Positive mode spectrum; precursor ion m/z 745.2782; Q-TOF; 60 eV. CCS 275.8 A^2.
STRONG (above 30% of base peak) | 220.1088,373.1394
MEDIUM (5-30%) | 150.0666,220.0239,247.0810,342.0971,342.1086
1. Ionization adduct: [2M+H]+
2. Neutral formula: C19H21ClN4O2
3. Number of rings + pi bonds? 11
4. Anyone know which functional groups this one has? amide, lactam, benzene ring, pyrazole, aryl chloride
5. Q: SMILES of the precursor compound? CN1C(=O)CCC(C(=O)Nc2cc3n(n2)CCC3)C1c1cccc(Cl)c1
